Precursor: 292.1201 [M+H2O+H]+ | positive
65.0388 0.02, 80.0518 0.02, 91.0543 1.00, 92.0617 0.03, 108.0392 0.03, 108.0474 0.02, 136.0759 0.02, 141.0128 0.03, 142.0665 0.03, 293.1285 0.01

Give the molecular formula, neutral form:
C15H16ClN3
Detected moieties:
secondary amine; nitrile; benzene ring; aryl chloride
Best-matching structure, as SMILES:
Cc1c(CNCc2ccccc2Cl)cc(C#N)n1C
Instrument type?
Bruker timsTOF Pro 2
Collision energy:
40 eV
CCS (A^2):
164.1
